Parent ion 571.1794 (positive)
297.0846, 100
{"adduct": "[2M+Na]+", "formula": "C14H14N2O4", "precursor_ion": "C28H28N4NaO8+", "fragments": "297.0846 C14H14N2NaO4+", "instrument": "Bruker timsTOF Pro 2", "collision_energy": "20 eV", "ccs": "224.3"}
